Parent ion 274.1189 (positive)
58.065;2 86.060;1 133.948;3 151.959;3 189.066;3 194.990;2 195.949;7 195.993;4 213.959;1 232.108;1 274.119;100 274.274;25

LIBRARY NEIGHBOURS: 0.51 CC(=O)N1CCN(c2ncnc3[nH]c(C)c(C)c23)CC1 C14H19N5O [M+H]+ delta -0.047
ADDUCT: [M+H]+
FORMULA: C14H15N3O3
SMILES: CC1C(=O)N(c2ccc3c(c2)NC(=O)CC3)C(=O)N1C
INSTRUMENT: Orbitrap ID-X
COLLISION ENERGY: NCE 20%
